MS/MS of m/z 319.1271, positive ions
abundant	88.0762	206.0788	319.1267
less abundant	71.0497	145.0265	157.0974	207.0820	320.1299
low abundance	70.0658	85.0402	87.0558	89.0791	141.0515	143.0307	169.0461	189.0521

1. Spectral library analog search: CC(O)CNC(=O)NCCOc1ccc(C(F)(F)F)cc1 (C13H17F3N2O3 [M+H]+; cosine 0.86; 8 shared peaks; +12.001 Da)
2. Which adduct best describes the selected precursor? [M+H]+
3. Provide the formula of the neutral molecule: C14H17F3N2O3
4. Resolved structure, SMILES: c1cc(OCCNC(=O)NC2CCOC2)ccc1C(F)(F)F
5. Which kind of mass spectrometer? Bruker timsTOF Pro 2
6. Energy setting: stepped 20/40/60 eV
7. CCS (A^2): 172.9
